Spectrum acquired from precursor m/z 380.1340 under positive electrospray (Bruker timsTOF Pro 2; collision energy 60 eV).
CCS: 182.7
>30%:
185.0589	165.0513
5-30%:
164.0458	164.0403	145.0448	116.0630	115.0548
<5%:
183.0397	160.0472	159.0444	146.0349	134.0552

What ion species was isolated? [M+H]+. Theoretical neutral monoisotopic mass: 379.1256. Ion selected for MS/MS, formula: C17H17F3N5O2+. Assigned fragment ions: 165.0513 C10H7F2+; 164.0458 C7H6N3O2+; 145.0448 C10H6F+. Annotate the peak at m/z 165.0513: C10H7F2+. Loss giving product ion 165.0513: C7H10FN5O2. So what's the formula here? C17H16F3N5O2. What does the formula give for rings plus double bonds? 11. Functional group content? amide, benzene ring, trifluoromethyl. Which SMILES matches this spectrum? NC(=O)c1cn(C2CN(C(=O)C3(c4cccc(C(F)(F)F)c4)CC3)C2)nn1. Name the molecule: 1-(1-{1-[3-(trifluoromethyl)phenyl]cyclopropanecarbonyl}azetidin-3-yl)-1H-1,2,3-triazole-4-carboxamide.
